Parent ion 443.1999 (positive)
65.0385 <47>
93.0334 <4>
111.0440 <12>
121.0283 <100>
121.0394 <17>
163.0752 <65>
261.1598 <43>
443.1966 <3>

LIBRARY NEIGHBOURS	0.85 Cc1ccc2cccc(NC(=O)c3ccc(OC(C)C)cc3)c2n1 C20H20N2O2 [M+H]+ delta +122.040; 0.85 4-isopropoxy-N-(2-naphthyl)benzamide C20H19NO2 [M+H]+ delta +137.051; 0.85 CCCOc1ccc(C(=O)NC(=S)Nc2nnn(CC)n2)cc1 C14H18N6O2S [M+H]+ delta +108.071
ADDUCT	[M+H]+
NEUTRAL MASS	442.1929
CANDIDATE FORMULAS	C22H24F2N6O2 (-0.6 ppm), C21H34ClF3O2S (+1.4 ppm), C20H33ClF2O6 (-1.7 ppm), C25H26N6S (-3.0 ppm); 90 CHNOPSFCl formulas within 5 ppm
FORMULA	C22H24F2N6O2
GROUPS	amide; tertiary amine; benzene ring; piperazine; aryl fluoride
SMILES	CC(C)Oc1ccc(C(=O)N2CCN(Cc3nnnn3-c3ccc(F)c(F)c3)CC2)cc1
INSTRUMENT	Orbitrap ID-X, MSn scans merged into one pseudo-MS2
COLLISION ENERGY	NCE 15/20/40/60 merged
